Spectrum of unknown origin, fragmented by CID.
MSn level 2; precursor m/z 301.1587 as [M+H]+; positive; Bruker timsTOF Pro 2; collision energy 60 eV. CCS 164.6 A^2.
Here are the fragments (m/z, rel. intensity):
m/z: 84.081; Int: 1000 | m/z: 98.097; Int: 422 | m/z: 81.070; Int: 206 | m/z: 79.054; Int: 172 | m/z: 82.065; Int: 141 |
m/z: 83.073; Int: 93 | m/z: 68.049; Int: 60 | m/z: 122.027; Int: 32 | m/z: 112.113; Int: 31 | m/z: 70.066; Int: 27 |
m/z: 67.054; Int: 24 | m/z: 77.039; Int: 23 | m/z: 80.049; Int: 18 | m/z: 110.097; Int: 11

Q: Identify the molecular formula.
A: C14H24N2O3S
Q: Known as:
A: N-{[1,1'-bi(cyclopropane)]-1-yl}-1-(ethanesulfonyl)piperidine-3-carboxamide
Q: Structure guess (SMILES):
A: CCS(=O)(=O)N1CCCC(C(=O)NC2(C3CC3)CC2)C1
